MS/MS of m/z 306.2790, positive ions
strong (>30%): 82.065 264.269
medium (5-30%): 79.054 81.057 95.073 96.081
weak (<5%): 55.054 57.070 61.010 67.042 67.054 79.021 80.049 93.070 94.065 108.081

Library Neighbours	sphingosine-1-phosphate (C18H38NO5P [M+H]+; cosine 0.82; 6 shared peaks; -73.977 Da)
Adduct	[M+H-2H2O]+
Formula	C20H39NO3
Fragments	264.269 C18H34N+, 96.081 C6H10N+, 95.073 C6H9N+, 82.065 C5H8N+, 81.057 C5H7N+, 79.054 C6H7+, 67.042 C4H5N+, 55.054 C4H7+
Diagnostic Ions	264.269 = d18:1 sphingoid base
Class	Lipids and lipid-like molecules > Sphingolipids > Ceramides
Smiles	CCCCCCCCCCCCCC=CC(O)C(CO)NC(C)=O
Name	N-acetylsphingosine
Instrument	Orbitrap ID-X, MSn scans merged into one pseudo-MS2
Collision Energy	stepped or merged NCE 20/30/40/60
